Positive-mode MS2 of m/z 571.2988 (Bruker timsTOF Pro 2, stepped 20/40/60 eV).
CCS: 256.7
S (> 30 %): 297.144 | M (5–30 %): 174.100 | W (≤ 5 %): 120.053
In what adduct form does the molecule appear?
[2M+Na]+
Monoisotopic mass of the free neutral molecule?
274.1542
Provide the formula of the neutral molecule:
C13H18N6O
Assign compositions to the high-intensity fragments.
297.144 C13H18N6NaO+; 174.100 C8H13N3Na+; 120.053 C4H7N3Na+
Anyone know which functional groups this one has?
urea; pyrazole
Proposed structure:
Cn1ccc(NC(=O)Nc2cc(C3CCCC3)[nH]n2)n1
